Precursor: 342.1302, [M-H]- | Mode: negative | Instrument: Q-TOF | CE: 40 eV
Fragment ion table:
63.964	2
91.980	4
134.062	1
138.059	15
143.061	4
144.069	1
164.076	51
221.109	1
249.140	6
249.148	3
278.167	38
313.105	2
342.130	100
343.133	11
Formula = C15H22FN3O3S
Precursor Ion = C15H21FN3O3S-
Rdbe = 6
Smiles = CNS(=O)(=O)c1ccc(N2CCC3OCCN(C)C3C2)c(F)c1
Name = 3-fluoro-N-methyl-4-{4-methyl-octahydro-2H-pyrido[4,3-b][1,4]oxazin-6-yl}benzene-1-sulfonamide
